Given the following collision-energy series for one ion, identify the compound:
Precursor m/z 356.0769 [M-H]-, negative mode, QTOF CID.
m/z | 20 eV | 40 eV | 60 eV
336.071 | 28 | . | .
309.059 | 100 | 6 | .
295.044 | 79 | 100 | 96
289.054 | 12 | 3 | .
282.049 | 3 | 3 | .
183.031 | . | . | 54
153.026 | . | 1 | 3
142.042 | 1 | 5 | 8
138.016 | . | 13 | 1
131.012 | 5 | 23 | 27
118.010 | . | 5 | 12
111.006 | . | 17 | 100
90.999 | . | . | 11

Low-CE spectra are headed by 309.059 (C16H7F2N4O-); high-CE spectra are headed by 111.006 (C6HF2-).
{"fragments": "336.071 C17H8F2N5O-, 309.059 C16H7F2N4O-, 295.044 C15H5F2N4O-, 289.054 C16H6FN4O-, 138.016 C7H2F2N-, 131.012 C6H2F3-, 111.006 C6HF2-, 90.999 C6F-", "formula": "C17H10F3N5O", "smiles": "Cc1nc(NC(=O)c2c(F)cc(F)cc2F)n(-c2ccc(C#N)cc2)n1", "name": "N-[1-(4-cyanophenyl)-3-methyl-1H-1,2,4-triazol-5-yl]-2,4,6-trifluorobenzamide"}
